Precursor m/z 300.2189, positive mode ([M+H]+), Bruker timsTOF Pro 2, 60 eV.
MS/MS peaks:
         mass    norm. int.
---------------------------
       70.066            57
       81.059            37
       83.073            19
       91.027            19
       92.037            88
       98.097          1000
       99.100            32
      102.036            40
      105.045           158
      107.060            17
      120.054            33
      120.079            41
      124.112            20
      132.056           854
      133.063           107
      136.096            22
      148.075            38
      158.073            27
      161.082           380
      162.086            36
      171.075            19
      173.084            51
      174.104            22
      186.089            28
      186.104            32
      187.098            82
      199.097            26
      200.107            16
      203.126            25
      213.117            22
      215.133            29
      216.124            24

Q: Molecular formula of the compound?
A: C17H25N5
Q: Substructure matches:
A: tertiary amine, aniline nitrogen, piperidine, pyrrolidine, pyrimidine
Q: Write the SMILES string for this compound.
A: c1(C)nc(N2CCC(CN3CCCCC3)C2)c2cc[nH]c2n1
